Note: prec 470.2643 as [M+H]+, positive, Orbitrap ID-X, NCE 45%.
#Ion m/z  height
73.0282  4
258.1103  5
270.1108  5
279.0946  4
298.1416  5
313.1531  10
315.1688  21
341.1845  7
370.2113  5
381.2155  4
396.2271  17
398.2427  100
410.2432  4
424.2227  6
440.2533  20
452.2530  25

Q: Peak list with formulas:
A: 452.2530 C22H30N9O2+; 398.2427 C19H28N9O+; 315.1688 C14H19N8O+
Q: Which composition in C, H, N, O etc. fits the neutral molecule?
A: C22H31N9O3
Q: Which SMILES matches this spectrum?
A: CCn1nc(C2CCN(C(=O)CCO)CC2)nc1-c1cnc(N)c(-c2nnc(C(C)(C)C)o2)n1
